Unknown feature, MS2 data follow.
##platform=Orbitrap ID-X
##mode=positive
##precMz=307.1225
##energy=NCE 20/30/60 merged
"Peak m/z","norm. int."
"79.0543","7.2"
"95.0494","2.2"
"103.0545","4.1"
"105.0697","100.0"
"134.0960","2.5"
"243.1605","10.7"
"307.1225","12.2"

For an [M+H]+ ion, the uncharged species has mass 307.1225 - 1.0073 = 306.1152 Da.
Formula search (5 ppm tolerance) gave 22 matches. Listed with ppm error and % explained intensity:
C14H18N4O2S +0.6 ppm, 100%
C11H19FN4O3S -3.2 ppm, 100%
C9H13F3N8O -4.0 ppm, 92%
Tie-break: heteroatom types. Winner C14H18N4O2S (+0.6 ppm, RDBE 8); runner-up C11H19FN4O3S needs more element kinds.
Reading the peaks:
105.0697 C8H9+, loss of C6H10N4O2S
103.0545 C8H7+, loss of C6H12N4O2S
79.0543 C6H7+, loss of C8H12N4O2S
Fragmentation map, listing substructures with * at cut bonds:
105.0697 *Cc1cccc(C)c1
103.0545 *Cc1cccc(C)c1
79.0543 *c1cccc(*)c1
In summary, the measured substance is Cc1cccc(CS(=O)(=O)N2CC(Cn3ccnn3)C2)c1, of composition C14H18N4O2S.
